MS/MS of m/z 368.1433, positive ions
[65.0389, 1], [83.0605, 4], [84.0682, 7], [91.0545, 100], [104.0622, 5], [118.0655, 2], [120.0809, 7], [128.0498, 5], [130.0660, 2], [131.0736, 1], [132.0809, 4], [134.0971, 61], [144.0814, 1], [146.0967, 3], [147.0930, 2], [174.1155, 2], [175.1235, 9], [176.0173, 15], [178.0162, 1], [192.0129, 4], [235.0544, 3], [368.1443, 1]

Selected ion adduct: [M+H]+
Formulas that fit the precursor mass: C20H21N3O2S (+1.6 ppm), C18H23FNO4P (+3.1 ppm), C12H22FN5O5S (+9.4 ppm); 87 CHNOPSFCl formulas within 10 ppm
Top-ranked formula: C20H21N3O2S
What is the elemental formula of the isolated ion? C20H22N3O2S+
What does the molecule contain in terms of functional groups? tertiary amine; sulfonamide; benzene ring; pyridine; piperazine
Structural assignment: O=S(=O)(c1cccc2cccnc12)N1CCN(Cc2ccccc2)CC1
Putative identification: 8-[(4-benzylpiperazin-1-yl)sulfonyl]quinoline
MS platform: Bruker timsTOF Pro 2
Collision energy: 40 eV
Collision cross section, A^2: 186.0
